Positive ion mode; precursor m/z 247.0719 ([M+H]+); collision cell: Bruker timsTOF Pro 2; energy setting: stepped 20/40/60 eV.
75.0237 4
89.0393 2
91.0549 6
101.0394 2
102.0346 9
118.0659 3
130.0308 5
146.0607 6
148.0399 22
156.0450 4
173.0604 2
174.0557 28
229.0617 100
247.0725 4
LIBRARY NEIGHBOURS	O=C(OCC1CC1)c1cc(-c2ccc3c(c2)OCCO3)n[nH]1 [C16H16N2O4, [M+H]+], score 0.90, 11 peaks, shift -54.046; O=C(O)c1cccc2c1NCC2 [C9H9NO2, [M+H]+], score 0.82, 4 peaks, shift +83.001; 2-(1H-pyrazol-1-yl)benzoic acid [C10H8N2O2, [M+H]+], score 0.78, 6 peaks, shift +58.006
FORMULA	C12H10N2O4
NEUTRAL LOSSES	H2O (water) to 229.0617
SMILES	O=C(O)c1cc(-c2ccc3c(c2)OCCO3)[nH]n1
NAME	5-(2,3-dihydro-1,4-benzodioxin-6-yl)-1H-pyrazole-3-carboxylic acid
